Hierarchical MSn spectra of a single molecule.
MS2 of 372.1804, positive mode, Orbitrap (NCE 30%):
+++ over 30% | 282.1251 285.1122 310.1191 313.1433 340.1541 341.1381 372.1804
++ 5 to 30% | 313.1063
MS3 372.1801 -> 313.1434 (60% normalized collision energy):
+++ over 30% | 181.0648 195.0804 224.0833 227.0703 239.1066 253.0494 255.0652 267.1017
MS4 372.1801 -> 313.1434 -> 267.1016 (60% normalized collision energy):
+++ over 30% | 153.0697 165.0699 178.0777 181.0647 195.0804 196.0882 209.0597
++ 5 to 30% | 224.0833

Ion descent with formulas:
C21H26NO5+ -(C2H5NO)-> C19H21O4+ -(C2H6O)-> C17H15O3+
1. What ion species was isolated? [M+H]+
2. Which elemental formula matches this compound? C21H25NO5
3. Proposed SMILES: CNC1CCc2cc(OC)c(OC)c(OC)c2-c2ccc(OC)c(=O)cc21
4. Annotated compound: Demecolcine
5. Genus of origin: Colchicum
